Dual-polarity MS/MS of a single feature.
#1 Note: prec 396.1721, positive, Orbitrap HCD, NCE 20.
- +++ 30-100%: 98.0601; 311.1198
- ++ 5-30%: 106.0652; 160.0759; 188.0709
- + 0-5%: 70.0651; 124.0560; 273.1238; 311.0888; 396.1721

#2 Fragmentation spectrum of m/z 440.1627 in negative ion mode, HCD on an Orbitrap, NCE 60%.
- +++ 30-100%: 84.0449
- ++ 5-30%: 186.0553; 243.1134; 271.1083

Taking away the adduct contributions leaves 395.1648 from 396.1721 as [M+H]+; 395.1645 from 440.1627 as [M+HCOO]-.
Molecular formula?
C22H22FN3O3
Assign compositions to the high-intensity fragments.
from the [M+HCOO]- precursor, 271.1083 C15H15N2O3-, 243.1134 C14H15N2O2-, 186.0553 C11H8NO2-, 84.0449 C4H6NO-
Propose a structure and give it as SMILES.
C1(=O)CCCN1Cc1ccc(NC(=O)C2CC(=O)N(c3ccccc3F)C2)cc1
